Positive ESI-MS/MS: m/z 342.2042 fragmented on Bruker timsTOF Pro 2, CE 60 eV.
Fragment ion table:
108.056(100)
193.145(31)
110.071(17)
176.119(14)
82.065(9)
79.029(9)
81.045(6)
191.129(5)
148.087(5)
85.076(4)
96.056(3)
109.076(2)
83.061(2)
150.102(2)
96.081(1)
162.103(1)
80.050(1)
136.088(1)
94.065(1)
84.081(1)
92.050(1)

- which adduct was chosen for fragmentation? [M+H]+
- What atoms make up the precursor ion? C17H24N7O+
- Fragment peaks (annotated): 193.145 C10H17N4+, 110.071 C5H8N3+, 108.056 C5H6N3+
- Anyone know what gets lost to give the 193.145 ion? C7H7N3O
- Deduce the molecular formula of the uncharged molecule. C17H23N7O
- rdbe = 10
- Present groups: amide; aniline nitrogen; piperidine; pyrimidine
- Tentative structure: c1cnc(NCCC(=O)N2CCC(c3nnc4n3CCC4)CC2)nc1
- Compound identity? 3-[(pyrimidin-2-yl)amino]-1-(4-{5H,6H,7H-pyrrolo[2,1-c][1,2,4]triazol-3-yl}piperidin-1-yl)propan-1-one
